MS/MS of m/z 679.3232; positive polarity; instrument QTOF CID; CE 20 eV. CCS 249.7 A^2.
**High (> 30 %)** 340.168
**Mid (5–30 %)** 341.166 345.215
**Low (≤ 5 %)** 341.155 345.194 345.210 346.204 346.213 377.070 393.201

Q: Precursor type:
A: [2M+H]+
Q: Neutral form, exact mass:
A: 339.1583
Q: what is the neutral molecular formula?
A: C19H21N3O3
